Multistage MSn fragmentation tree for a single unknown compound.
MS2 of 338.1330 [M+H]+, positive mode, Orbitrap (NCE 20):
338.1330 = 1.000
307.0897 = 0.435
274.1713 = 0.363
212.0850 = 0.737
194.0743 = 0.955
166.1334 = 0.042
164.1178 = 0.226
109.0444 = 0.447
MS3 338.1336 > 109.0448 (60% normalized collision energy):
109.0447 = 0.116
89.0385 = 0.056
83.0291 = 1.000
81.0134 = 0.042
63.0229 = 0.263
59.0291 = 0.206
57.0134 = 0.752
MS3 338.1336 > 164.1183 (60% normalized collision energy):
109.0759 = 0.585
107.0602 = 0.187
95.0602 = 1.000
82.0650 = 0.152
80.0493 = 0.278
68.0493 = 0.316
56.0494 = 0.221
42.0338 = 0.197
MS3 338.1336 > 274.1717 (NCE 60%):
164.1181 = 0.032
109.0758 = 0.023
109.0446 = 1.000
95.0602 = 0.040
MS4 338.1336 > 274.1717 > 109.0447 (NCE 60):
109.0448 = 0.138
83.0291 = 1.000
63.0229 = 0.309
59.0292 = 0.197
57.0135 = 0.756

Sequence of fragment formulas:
C16H21FN3O2S+ -(C9H15N3O2S)-> C7H6F+
C16H21FN3O2S+ -(C7H7FO2S)-> C9H14N3+
Q: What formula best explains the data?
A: C16H20FN3O2S
Q: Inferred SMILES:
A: Cn1ccc(C2CCCN(S(=O)(=O)Cc3ccccc3F)C2)n1
